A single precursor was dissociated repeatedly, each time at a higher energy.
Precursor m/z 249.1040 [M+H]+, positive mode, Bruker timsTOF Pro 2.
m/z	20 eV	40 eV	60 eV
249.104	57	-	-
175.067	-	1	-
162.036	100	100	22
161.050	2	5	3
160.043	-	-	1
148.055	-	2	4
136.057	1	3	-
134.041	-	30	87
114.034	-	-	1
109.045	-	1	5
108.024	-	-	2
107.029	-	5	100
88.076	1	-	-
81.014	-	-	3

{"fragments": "162.036 C9H5FNO+; 134.041 C8H5FN+", "formula": "C13H13FN2O2", "smiles": "N(C(=O)c1c[nH]c2cc(F)ccc12)C1CCOC1"}
